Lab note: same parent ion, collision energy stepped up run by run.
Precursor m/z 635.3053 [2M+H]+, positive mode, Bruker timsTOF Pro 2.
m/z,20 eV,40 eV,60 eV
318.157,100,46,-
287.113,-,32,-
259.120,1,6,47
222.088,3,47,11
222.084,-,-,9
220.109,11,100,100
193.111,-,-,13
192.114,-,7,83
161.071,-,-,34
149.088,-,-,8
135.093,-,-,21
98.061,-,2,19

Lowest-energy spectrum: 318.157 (C15H20N5O3+) on top. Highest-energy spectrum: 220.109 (C11H14N3O2+) on top.
Q: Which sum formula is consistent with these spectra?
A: C15H19N5O3
Q: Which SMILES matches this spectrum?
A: Cc1c(C2C(C(=O)NCc3ccno3)CC(=O)N2C)cnn1C
